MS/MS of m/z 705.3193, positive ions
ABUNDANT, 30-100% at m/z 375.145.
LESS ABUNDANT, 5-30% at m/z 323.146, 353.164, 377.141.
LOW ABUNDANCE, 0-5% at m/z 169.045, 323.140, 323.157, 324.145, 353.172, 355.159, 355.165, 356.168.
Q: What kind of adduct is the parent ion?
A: [2M+H]+
Q: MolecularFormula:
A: C18H25ClN2O3
Q: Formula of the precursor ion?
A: C36H51Cl2N4O6+
Q: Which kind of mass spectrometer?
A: Bruker timsTOF Pro 2
Q: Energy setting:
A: 40 eV
Q: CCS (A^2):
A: 254.2
